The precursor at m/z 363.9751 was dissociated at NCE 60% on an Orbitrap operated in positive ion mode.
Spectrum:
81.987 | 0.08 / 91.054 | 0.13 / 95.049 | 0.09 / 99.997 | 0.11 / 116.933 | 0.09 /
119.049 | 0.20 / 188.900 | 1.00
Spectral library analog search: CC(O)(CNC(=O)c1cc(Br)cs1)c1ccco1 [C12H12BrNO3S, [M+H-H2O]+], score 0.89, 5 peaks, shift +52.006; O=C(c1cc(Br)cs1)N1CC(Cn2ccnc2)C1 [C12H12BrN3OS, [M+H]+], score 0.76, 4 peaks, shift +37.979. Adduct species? [M+H]+. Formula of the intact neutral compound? C14H10BrN3O2S. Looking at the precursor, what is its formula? C14H11BrN3O2S+. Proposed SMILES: Cc1ccc(-c2nnc(NC(=O)c3ccc(Br)s3)o2)cc1. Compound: KKL-10.
